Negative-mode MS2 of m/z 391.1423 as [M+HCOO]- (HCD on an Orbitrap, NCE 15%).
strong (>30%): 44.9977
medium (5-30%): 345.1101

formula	C17H19FN4O3
smiles	CC(=O)N1CCN(C(=O)Cn2cnc3cc(F)c(C)cc3c2=O)CC1
